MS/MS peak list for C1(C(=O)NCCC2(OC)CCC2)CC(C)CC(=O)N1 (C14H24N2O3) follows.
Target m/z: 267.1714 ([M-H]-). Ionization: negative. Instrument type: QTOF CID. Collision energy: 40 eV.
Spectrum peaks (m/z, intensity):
94.029:6[C5H4NO-] 96.045:5[C5H6NO-] 110.061:54[C6H8NO-] 112.076:14[C6H10NO-] 137.072:27[C7H9N2O-] 138.056:3[C7H8NO2-] 155.082:100[C7H11N2O2-] 235.144:4[C13H19N2O2-] 239.140:2[C12H19N2O3-] 267.170:12[C14H23N2O3-]
CCS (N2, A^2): 170.7
